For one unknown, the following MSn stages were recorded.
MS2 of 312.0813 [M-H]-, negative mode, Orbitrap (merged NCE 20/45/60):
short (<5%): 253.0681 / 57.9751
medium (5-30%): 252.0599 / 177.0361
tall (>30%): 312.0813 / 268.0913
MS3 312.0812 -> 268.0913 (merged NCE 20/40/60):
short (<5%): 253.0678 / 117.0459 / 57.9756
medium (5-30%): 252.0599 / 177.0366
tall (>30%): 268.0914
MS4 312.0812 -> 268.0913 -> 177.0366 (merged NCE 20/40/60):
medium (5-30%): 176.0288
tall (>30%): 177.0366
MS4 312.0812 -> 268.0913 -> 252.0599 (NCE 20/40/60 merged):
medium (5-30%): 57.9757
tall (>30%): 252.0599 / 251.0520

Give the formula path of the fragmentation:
C16H14N3O2S- -(CO2)-> C15H14N3S- -(C7H7)-> C8H7N3S-
C16H14N3O2S- -(CO2)-> C15H14N3S- -(CH4)-> C14H10N3S-
1. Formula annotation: C16H15N3O2S
2. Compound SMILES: Cc1sc2nc(C)nc(Nc3ccc(C(=O)O)cc3)c2c1C
